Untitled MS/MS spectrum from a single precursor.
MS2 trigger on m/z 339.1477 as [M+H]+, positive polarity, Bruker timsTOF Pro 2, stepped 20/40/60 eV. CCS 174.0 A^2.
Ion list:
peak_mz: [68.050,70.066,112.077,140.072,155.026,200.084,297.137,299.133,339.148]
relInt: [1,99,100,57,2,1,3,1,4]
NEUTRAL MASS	338.1397
PRECURSOR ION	C17H24ClN2O3+
FRAGMENTS	297.137 C15H22ClN2O2+, 140.072 C7H10NO2+, 112.077 C6H10NO+, 70.066 C4H8N+
NEUTRAL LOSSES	C2H2O (ketene) to 297.137
DIAGNOSTIC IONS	70.066 = pyrrolinium (proline/pyrrolidine immonium)
FORMULA	C17H23ClN2O3
RDBE	7
GROUPS	amide; benzene ring; pyrrolidine; aryl chloride
SMILES	O=C(NCCc1cc(Cl)ccc1OCC)C1CCCN1C(C)=O
NAME	(2S)-1-acetyl-N-[2-(5-chloro-2-ethoxyphenyl)ethyl]pyrrolidine-2-carboxamide
